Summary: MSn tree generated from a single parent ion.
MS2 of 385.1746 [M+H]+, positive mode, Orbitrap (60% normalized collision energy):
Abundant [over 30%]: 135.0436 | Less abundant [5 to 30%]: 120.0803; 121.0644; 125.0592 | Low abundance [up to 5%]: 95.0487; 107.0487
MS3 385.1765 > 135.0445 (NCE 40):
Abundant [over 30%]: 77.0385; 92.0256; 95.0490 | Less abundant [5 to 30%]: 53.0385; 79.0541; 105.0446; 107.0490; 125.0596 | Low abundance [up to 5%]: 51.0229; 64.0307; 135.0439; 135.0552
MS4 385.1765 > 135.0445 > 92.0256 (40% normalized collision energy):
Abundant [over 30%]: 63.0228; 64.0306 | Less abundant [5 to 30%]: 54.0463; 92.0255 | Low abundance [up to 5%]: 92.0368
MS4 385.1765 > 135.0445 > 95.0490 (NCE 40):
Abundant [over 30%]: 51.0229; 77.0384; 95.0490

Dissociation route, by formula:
C21H25N2O5+ -(C13H18N2O3)-> C8H7O2+ -(C2H3O)-> C6H4O+
C21H25N2O5+ -(C13H18N2O3)-> C8H7O2+ -(C2O)-> C6H7O+
Formula	C21H24N2O5
Smiles	COC(=O)C(Cc1ccccc1)NC(=O)CCNC(=O)c1cccc(OC)c1
